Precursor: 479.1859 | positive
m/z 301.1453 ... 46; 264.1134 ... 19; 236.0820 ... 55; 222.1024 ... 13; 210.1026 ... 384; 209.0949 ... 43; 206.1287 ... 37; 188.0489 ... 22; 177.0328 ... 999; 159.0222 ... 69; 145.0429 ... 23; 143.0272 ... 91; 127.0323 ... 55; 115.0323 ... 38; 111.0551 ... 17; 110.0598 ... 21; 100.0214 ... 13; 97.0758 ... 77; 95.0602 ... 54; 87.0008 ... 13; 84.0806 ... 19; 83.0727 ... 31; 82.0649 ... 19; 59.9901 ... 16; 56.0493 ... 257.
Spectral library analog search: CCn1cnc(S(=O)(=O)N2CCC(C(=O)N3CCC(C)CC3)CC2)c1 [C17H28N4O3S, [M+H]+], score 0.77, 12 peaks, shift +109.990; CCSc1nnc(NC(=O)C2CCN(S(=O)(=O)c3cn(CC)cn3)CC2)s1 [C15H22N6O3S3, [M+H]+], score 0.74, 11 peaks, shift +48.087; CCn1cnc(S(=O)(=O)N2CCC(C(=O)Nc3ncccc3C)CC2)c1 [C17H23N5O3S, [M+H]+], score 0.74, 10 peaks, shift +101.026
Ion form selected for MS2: [M+H]+
Exact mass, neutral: 478.1787
Give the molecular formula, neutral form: C24H26N6O3S
Product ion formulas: 210.1026 C13H12N3+, 143.0272 C5H7N2OS+, 56.0493 C3H6N+
The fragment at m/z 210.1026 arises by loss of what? C11H15N3O3S
What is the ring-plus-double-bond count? 15
Name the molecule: N-[4-(1H-1,3-BENZODIAZOL-2-YL)PHENYL]-1-[(1-ETHYL-1H-IMIDAZOL-4-YL)SULFONYL]PIPERIDINE-3-CARBOXAMIDE
What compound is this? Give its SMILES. N(C(=O)C1CCCN(S(=O)(=O)c2cn(CC)cn2)C1)c1ccc(-c2nc3ccccc3[nH]2)cc1
Which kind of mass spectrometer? Orbitrap ID-X
Energy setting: 60% (normalized)
